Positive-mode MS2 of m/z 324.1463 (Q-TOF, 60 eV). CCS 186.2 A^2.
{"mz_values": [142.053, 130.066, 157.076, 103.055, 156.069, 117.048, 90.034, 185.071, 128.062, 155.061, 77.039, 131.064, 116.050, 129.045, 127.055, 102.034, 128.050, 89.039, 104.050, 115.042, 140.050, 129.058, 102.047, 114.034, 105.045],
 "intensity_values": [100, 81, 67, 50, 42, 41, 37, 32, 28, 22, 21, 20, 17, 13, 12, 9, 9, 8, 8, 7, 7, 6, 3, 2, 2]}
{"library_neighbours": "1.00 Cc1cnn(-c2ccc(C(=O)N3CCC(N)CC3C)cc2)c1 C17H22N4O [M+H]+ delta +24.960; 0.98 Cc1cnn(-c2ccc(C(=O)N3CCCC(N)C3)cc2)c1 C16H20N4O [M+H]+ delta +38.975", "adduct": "[M+H]+", "formula": "C17H17N5O2", "fragments": "185.071 C11H9N2O+; 157.076 C10H9N2+; 156.069 C10H8N2+; 155.061 C10H7N2+; 142.053 C9H6N2+; 116.050 C8H6N+; 90.034 C6H4N+; 77.039 C6H5+", "smiles": "Cc1cnn(-c2ccc(C(=O)NCc3nnc(C4CC4)o3)cc2)c1"}
